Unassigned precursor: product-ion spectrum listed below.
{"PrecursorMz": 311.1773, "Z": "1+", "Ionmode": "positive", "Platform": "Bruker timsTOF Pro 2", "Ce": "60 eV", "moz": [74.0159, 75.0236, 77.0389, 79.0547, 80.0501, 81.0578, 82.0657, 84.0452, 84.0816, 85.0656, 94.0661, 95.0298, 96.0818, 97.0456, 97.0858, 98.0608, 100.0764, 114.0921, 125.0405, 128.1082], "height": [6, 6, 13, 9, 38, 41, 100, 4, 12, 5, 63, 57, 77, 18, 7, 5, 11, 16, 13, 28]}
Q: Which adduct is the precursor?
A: [M+H]+
Q: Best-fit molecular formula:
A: C16H23FN2O3
Q: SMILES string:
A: c1c(F)cccc1OCC(=O)N(C)CC1CC(OC)CN1C
